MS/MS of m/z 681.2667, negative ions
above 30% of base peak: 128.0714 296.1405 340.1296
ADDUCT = [2M-H]-
FORMULA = C18H19N3O4
FRAGMENTS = 340.1296 C18H18N3O4-, 296.1405 C17H18N3O2-, 128.0714 C6H10NO2-
SMILES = O=C(O)C1CCN(C(=O)Nc2ccnc(Oc3ccccc3)c2)CC1
INSTRUMENT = Bruker timsTOF Pro 2
COLLISION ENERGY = 20 eV
CCS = 258.3
